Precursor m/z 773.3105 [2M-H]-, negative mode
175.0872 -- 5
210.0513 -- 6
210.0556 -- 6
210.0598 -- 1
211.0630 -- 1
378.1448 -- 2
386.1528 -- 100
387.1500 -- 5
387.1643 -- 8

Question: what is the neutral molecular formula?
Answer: C23H21N3O3
Question: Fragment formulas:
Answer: 386.1528 C23H20N3O3-, 210.0556 C13H8NO2-, 175.0872 C10H11N2O-
Question: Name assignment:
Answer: 2-[(naphthalen-2-yl)formamido]-N-[3-(2-oxopyrrolidin-1-yl)phenyl]acetamide
Question: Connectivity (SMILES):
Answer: c1cc2ccccc2cc1C(=O)NCC(=O)Nc1cccc(N2CCCC2=O)c1
Question: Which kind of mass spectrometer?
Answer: Bruker timsTOF Pro 2
Question: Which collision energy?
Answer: 40 eV
Question: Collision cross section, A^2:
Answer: 272.9
